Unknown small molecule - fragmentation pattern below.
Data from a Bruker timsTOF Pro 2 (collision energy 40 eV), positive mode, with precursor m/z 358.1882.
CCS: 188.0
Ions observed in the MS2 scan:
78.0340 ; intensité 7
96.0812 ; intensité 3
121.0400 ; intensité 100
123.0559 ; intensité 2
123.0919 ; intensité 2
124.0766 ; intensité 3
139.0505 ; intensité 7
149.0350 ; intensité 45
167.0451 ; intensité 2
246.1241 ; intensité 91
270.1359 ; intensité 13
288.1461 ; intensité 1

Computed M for [M+H]+: 358.1882 - 1.0073 = 357.1809
Of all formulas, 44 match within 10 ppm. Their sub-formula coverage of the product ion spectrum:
C18H23N5O3 +2.3 ppm, 100%
C13H24ClN9O +4.7 ppm, 100%
C12H24N9O2P +5.2 ppm, 100%
C13H29F2N5S2 -6.5 ppm, 78%
C13H21F2N9O -7.8 ppm, 99%
Coverage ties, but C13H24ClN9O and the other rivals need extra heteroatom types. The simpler C18H23N5O3 is right (+2.3 ppm; RDBE 10).
Main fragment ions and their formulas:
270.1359 C14H16N5O+, loss of C4H8O2
246.1241 C13H16N3O2+, loss of C5H8N2O
149.0350 C7H5N2O2+, loss of C11H19N3O
121.0400 C6H5N2O+, loss of C12H19N3O2
78.0340 C5H4N+, loss of C13H20N4O3
Assign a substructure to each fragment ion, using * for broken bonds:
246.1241 *C1CCCCCN1C(=O)c1ccc(C(N)=O)cn1
149.0350 *C(=O)c1ccc(C(N)=O)cn1
121.0400 *c1ccc(C(N)=O)cn1
78.0340 *c1ccc(*)nc1
Note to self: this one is CC(C)c1nc(C2CCCCCN2C(=O)c2ccc(C(N)=O)cn2)no1, C18H23N5O3.
